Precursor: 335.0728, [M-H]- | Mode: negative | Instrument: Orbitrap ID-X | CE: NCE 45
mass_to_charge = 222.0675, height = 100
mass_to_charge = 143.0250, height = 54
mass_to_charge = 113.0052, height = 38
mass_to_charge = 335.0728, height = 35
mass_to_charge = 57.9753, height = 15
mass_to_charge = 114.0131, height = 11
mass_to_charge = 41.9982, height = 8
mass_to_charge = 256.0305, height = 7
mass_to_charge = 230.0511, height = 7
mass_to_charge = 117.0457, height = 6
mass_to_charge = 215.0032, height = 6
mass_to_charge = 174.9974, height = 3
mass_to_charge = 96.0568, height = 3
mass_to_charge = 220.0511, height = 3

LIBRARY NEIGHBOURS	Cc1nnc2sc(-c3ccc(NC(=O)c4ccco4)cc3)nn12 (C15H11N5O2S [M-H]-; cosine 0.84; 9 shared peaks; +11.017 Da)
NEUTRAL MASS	336.0793
CANDIDATE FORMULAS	C16H12N6OS (+2.2 ppm), C13H10F6N4 (-2.6 ppm), C8H13F5N6OS (+2.7 ppm), C10H19F3N2O3S2 (+3.4 ppm); 51 CHNOPSFCl formulas within 5 ppm
FORMULA	C16H12N6OS
PRECURSOR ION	C16H11N6OS-
RDBE	14
SMILES	Cc1nnc2sc(-c3cccc(NC(=O)c4cccnc4)c3)nn12
NAME	N-[3-(3-methyl[1,2,4]triazolo[3,4-b][1,3,4]thiadiazol-6-yl)phenyl]nicotinamide
